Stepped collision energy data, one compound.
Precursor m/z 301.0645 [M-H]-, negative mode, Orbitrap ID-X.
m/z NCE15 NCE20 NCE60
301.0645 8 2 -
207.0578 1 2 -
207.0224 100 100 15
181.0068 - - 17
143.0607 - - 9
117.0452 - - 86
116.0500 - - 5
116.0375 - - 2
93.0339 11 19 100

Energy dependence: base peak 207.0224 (C9H7N2O2S-) at low CE -> 93.0339 (C6H5O-) at high CE.
Which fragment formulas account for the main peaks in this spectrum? 207.0224 C9H7N2O2S-; 181.0068 C7H5N2O2S-; 117.0452 C7H5N2-; 93.0339 C6H5O-
Determine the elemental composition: C15H14N2O3S
Annotated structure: O=S(=O)(CCOc1ccccc1)c1nc2ccccc2[nH]1
Name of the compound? 2-(2-phenoxyethylsulfonyl)-1H-benzimidazole
